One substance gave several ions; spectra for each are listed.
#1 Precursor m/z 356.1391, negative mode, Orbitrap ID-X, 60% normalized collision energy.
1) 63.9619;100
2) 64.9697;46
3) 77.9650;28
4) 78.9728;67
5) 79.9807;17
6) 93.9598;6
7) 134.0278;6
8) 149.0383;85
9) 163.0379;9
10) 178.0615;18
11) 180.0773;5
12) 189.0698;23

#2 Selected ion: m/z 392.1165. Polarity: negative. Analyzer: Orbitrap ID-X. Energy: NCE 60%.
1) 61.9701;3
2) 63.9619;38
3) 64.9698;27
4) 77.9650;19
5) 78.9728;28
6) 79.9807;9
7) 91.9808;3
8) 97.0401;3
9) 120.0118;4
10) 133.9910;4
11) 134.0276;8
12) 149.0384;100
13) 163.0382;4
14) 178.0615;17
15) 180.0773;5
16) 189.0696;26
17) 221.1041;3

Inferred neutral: 357.1464 from 356.1391 as [M-H]-; 357.1471 from 392.1165 as [M+Cl]-
Question: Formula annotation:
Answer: C14H23N5O4S
Question: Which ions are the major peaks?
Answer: from the [M+Cl]- precursor, 189.0696 C7H13N2O2S-, 149.0384 C4H9N2O2S-, 78.9728 HNO2S-, 64.9698 HO2S-, 63.9619 O2S-
Question: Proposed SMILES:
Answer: Cn1c(N2CCC(NS(=O)(=O)N3CCCC3)C2)cc(=O)n(C)c1=O
